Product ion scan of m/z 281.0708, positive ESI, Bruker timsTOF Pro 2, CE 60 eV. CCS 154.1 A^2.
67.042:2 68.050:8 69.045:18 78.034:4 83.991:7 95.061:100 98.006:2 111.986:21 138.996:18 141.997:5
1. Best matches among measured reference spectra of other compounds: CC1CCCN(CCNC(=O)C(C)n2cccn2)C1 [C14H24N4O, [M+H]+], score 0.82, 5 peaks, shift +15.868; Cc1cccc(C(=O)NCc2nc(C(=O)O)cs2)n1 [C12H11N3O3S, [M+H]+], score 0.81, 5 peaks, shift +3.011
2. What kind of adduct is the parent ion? [M+H]+
3. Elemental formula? C11H12N4O3S
4. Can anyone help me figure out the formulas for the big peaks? 138.996 C5H3N2OS+, 111.986 C4H2NOS+, 95.061 C5H7N2+
5. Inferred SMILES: CC(C(=O)NCc1nc(C(=O)O)cs1)n1cccn1
